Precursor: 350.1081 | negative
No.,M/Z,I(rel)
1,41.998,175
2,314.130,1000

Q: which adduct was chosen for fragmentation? [M+Cl]-
Anyone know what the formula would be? C17H18FN3O2
Formula, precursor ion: C17H18ClFN3O2-
Detected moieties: amide; aniline nitrogen; benzene ring; aryl fluoride
What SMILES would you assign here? CCN(CC(=O)Nc1ccc(F)c(C(N)=O)c1)c1ccccc1
Which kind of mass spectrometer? Orbitrap ID-X
CE: merged NCE 20/60
